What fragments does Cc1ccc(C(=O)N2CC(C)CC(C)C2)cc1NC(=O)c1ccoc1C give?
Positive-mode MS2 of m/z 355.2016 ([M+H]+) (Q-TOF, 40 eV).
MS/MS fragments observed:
97.102 (3)
109.029 (37)
112.113 (3)
140.108 (4)
158.097 (9)
160.040 (3)
168.081 (4)
186.092 (10)
196.077 (6)
214.087 (5)
242.082 (100)
355.202 (3)
